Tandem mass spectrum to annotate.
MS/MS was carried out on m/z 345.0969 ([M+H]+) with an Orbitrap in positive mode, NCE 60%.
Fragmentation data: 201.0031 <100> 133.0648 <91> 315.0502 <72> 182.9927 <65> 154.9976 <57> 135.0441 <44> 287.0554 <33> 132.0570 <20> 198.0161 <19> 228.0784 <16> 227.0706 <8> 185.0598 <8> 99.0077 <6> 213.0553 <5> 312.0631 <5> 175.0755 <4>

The [M+H]+ assignment implies a neutral mass of 345.0969 - 1.0073 = 344.0896 Da.
How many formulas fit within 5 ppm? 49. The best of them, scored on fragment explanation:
C18H16O7 +0.1 ppm, 100%
C16H18F2O4S +0.7 ppm, 98%
C13H13N8O2P -0.8 ppm, 94%
C15H16F3N2O2P -1.5 ppm, 83%
Coverage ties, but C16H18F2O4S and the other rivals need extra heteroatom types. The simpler C18H16O7 is right (+0.1 ppm; RDBE 11).
With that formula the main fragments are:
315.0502 C16H11O7+, loss of C2H6
312.0631 C17H12O6+, loss of CH5O
287.0554 C15H11O6+, loss of C3H6O
The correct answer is Nevadensin, C18H16O7, SMILES COc1ccc(-c2cc(=O)c3c(O)c(OC)c(O)c(OC)c3o2)cc1.
What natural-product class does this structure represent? Shikimates and Phenylpropanoids; Flavonoids
Occurrence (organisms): Mentha x piperita, Limnophila geoffrayi and 28 more
